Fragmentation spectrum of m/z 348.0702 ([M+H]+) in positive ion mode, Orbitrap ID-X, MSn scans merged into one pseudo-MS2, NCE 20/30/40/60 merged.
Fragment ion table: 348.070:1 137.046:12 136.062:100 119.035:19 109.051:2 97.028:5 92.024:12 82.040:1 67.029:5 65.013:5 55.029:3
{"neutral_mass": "347.0631", "formula": "C10H14N5O7P", "fragments": "136.062 C5H6N5+, 119.035 C5H3N4+, 97.028 C5H5O2+", "class": "Purine ribonucleotides", "np_class": "Carbohydrates / Nucleosides / Purine nucleos(t)ides", "groups": "alcohol, phosphate, imidazole, pyrimidine", "name": "5'-adenylic acid", "smiles": "c1nc2c(N)ncnc2n1C1OC(COP(=O)(O)O)C(O)C1O", "reported_from": "Homo sapiens, Caenorhabditis elegans, Phaseolus vulgaris, Arabidopsis thaliana"}
